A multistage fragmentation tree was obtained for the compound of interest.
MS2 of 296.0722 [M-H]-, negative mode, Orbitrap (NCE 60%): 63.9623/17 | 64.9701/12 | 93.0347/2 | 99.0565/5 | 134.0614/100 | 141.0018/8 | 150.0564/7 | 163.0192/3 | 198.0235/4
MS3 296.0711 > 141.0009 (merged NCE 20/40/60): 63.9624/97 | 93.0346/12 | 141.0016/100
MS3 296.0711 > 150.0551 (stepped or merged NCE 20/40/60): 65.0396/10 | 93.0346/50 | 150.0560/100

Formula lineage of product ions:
C12H14N3O4S- -(C6H9N3O2)-> C6H5O2S-
{"formula": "C12H15N3O4S", "smiles": "CNC(=O)c1cccc(S(=O)(=O)N2CCNC(=O)C2)c1"}
